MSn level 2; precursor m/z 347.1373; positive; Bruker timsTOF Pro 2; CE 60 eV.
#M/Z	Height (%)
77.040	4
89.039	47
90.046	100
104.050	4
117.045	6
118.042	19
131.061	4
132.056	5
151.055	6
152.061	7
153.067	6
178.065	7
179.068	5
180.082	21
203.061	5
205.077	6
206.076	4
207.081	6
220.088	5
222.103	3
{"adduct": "[M+H]+", "formula": "C17H14N8O", "fragments": "180.082 C13H10N+; 178.065 C13H8N+; 104.050 C7H6N+; 90.046 C7H6+; 89.039 C7H5+; 77.040 C6H5+", "diagnostic_ions": "77.040 = phenyl", "groups": "amide, benzene ring", "smiles": "c1(-n2cnnn2)cccc(NC(=O)c2ccc(Cn3cncn3)cc2)c1", "name": "N-[3-(1H-1,2,3,4-tetrazol-1-yl)phenyl]-4-[(1H-1,2,4-triazol-1-yl)methyl]benzamide"}
